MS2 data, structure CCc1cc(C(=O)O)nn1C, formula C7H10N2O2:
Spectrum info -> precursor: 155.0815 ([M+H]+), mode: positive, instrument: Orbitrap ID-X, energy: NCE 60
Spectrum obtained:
41.0384, 22 / 42.0337, 91 / 53.0258, 23 / 53.0383, 16 / 54.0336, 98 / 56.0492, 18 / 67.0413, 30 / 68.0492, 42 / 70.0648, 14 / 80.0366, 18 C4H4N2+ / 81.0444, 100 C4H5N2+ / 94.0523, 38 C5H6N2+ / 95.0236, 23 C4H3N2O+ / 109.0757, 24 C6H9N2+ / 113.0342, 14 C4H5N2O2+ / 137.0709, 53 C7H9N2O+ / 140.0579, 22 C6H8N2O2+ / 155.0814, 91 C7H11N2O2+
